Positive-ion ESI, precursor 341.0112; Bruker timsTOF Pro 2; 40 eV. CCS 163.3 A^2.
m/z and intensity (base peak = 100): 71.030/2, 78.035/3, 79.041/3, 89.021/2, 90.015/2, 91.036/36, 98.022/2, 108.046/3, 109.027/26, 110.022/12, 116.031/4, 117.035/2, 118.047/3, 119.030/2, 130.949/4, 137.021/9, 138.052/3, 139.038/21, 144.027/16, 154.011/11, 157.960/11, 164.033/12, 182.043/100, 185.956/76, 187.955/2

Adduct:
[M+H]+
Which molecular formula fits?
C11H12BrF3N2O2
Proposed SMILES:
Cn1cc(Br)cc1C(=O)N1CCC(O)(C(F)(F)F)C1
Which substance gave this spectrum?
1-(4-bromo-1-methyl-1H-pyrrole-2-carbonyl)-3-(trifluoromethyl)pyrrolidin-3-ol
